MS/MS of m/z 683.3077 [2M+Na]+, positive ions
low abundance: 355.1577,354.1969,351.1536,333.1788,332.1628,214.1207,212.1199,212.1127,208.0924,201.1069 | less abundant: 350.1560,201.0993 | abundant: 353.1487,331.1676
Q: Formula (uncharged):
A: C19H18N6
Q: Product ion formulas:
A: 353.1487 C19H18N6Na+
Q: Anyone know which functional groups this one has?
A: nitrile, benzene ring, pyridine
Q: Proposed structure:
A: C1(Nc2ncccc2C#N)CCc2nnc(Cc3ccccc3)n2C1
Q: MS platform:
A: Bruker timsTOF Pro 2
Q: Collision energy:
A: stepped 20/40/60 eV
Q: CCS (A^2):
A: 253.6
